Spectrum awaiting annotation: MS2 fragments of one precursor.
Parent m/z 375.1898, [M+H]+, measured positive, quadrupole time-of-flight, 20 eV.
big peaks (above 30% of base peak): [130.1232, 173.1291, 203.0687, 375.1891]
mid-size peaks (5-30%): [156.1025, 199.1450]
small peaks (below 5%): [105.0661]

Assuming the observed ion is [M+H]+, M is 375.1898 - 1.0073 = 374.1825 Da.
Taking C18H25F3N2O3 from the 76 candidates at 10 ppm (+2.1 ppm error, RDBE 6).
Proposed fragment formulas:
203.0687 C10H10F3O+, loss of C8H16N2O2
199.1450 C10H19N2O2+, loss of C8H7F3O
173.1291 C8H17N2O2+, loss of C10H9F3O
156.1025 C8H14NO2+, loss of C10H12F3NO
130.1232 C7H16NO+, loss of C11H10F3NO2
Possible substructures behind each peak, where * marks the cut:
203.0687 *C(C)c1ccc(OCC(F)(F)F)cc1
199.1450 *C(C)NC(=O)N1CCOC(C)(CC)C1
173.1291 *NC(=O)N1CCOC(C)(CC)C1
156.1025 *C(=O)N1CCOC(C)(CC)C1
Answer: C18H25F3N2O3, CCC1(C)CN(C(=O)NC(C)c2ccc(OCC(F)(F)F)cc2)CCO1
